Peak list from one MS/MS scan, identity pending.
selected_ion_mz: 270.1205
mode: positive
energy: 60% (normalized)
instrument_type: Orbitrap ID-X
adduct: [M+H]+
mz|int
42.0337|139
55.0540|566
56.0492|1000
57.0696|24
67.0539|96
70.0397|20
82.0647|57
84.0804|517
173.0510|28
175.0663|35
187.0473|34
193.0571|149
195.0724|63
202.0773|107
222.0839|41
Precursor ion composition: C13H15F3N3+. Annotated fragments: 193.0571 C10H7F2N2+, 84.0804 C5H10N+, 56.0492 C3H6N+, 55.0540 C4H7+, 42.0337 C2H4N+. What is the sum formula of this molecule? C13H14F3N3. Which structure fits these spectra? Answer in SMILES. FC(F)(F)c1nc2ccccc2n1C1CCNCC1.
